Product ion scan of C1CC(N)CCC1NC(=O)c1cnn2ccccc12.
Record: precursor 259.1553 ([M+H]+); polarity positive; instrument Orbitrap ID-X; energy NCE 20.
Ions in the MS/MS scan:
259.155 214 (C14H19N4O+) | 242.129 678 (C14H16N3O+) | 162.066 68 (C8H8N3O+) | 145.040 1000 (C8H5N2O+) | 119.060 33 (C7H7N2+) | 81.070 21 (C6H9+)
